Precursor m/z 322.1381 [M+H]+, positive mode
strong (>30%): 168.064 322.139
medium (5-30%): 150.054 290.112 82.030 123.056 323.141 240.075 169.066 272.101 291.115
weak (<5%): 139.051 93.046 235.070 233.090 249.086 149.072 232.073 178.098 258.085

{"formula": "C13H18F3N3O3", "fragments": "290.112 C12H15F3N3O2+, 272.101 C12H13F3N3O+, 240.075 C11H9F3N3+, 168.064 C6H9F3NO+", "smiles": "COCc1nc(OC)cc(N2CCC(O)(C(F)(F)F)CC2)n1", "name": "1-[6-methoxy-2-(methoxymethyl)pyrimidin-4-yl]-4-(trifluoromethyl)piperidin-4-ol", "instrument": "Bruker timsTOF Pro 2", "collision_energy": "40 eV", "ccs": "170.9"}
